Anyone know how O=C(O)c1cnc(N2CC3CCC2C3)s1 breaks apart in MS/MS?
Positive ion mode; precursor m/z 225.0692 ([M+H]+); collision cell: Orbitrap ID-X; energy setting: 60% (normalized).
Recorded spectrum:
53.0383: 21 (C4H5+), 58.9947: 12, 79.0539: 91 (C6H7+), 81.0695: 100 (C6H9+), 86.0056: 14 (C3H4NS+), 101.0165: 19 (C3H5N2S+), 145.0065: 36 (C4H5N2O2S+), 157.0065: 43 (C5H5N2O2S+).
